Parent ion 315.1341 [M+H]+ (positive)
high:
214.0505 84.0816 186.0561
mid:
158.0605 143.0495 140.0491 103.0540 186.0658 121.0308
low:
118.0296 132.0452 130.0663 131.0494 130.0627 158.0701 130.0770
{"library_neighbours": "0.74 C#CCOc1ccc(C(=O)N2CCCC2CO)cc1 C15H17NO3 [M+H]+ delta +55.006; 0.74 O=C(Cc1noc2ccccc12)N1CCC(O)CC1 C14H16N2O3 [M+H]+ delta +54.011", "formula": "C17H18N2O4", "groups": "ester, amide, secondary amine, benzene ring, pyrrolidine, furan", "smiles": "C1CCC(COC(=O)c2cccc(NC(=O)c3ccco3)c2)N1", "instrument": "Bruker timsTOF Pro 2", "collision_energy": "40 eV", "ccs": "178.5"}
